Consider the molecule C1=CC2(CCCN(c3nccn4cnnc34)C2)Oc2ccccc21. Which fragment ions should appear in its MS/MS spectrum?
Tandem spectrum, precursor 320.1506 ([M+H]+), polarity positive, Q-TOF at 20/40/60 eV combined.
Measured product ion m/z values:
big peaks [>30%]: 320.1513 [C18H18N5O+]
mid-size peaks [5-30%]: 202.1091 [C10H12N5+],186.0875,157.0651 [C11H9O+],148.0622 [C6H6N5+],136.0622 [C5H6N5+],121.0511 [C5H5N4+]
